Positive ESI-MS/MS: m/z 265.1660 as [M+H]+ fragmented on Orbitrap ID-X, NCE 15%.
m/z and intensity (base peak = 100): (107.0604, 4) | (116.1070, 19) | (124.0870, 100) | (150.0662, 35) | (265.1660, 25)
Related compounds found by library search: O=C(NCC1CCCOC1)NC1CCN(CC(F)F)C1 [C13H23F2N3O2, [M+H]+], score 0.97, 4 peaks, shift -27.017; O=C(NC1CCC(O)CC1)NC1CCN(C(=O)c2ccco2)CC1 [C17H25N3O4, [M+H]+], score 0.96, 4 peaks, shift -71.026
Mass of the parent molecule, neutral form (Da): 264.1586
Neutral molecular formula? C13H20N4O2
Identify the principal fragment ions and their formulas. 150.0662 C7H8N3O+, 124.0870 C6H10N3+, 116.1070 C6H14NO+, 107.0604 C6H7N2+
Elucidated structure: O=C(NCCc1cnccn1)NC1CCC(O)CC1
